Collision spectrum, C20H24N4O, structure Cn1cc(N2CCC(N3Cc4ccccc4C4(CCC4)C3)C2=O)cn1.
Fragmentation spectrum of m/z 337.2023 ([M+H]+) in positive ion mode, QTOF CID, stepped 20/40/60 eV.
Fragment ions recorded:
[91.055,5%] [C7H7+]
[110.072,10%] [C5H8N3+]
[115.055,11%] [C9H7+]
[127.055,3%] [C10H7+]
[128.062,10%] [C10H8+]
[129.070,35%] [C10H9+]
[142.078,5%] [C11H10+]
[144.081,22%] [C10H10N+]
[145.089,7%] [C10H11N+]
[157.102,6%] [C12H13+]
[164.083,10%] [C8H10N3O+]
[172.113,5%] [C12H14N+]
[193.109,3%] [C9H13N4O+]
[200.144,22%] [C14H18N+]
[309.172,3%] [C18H21N4O+]
[337.203,100%] [C20H25N4O+]
Ion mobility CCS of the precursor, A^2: 184.0
